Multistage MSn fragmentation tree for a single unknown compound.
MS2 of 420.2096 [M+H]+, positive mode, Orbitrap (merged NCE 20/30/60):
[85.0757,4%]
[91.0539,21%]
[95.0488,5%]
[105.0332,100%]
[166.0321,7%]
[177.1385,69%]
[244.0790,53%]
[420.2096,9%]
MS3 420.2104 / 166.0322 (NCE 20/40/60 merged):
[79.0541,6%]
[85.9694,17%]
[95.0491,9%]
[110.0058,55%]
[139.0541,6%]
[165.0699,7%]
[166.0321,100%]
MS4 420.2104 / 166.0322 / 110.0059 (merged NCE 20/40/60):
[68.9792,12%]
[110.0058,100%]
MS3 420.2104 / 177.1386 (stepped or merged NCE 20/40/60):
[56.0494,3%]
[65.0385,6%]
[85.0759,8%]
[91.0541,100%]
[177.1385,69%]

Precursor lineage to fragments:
C25H30N3OS+, minus C17H22N2 gives C8H8NOS+, minus C3H4O gives C5H4NS+
C25H30N3OS+, minus C14H13NOS gives C11H17N2+
Formula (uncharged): C25H29N3OS. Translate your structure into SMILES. C(C)c1cc(CN2CCN(Cc3ccccc3)CC2)c(NC(=O)c2ccccc2)s1.
